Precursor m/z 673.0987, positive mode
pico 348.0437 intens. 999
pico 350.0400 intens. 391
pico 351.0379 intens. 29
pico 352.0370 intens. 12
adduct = [2M+Na]+
formula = C15H16ClNO3S
rdbe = 8
instrument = Bruker timsTOF Pro 2
collision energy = 40 eV
ccs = 249.2
